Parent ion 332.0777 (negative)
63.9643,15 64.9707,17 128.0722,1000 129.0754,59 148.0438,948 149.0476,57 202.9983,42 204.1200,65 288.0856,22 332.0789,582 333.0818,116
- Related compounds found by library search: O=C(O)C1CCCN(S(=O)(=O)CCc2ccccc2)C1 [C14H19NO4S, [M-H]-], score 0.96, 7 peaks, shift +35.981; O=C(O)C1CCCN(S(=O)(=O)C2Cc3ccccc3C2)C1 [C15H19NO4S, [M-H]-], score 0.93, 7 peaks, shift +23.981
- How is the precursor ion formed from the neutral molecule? [M-H]-
- What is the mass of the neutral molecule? 333.0846
- Possible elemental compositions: C12H11F4N5O2 (+0.3 ppm), C14H17F2NO4S (+1.0 ppm), C10H22ClFN3O2PS (+2.1 ppm), C10H24NO5PS2 (+4.9 ppm); 73 CHNOPSFCl formulas within 10 ppm
- From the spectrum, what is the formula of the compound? C14H17F2NO4S
- Translate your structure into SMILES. O=C(O)C1CCCN(S(=O)(=O)CCc2c(F)cccc2F)C1
- Which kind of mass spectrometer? Bruker timsTOF Pro 2
- Collision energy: 20 eV
- Collision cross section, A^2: 170.2
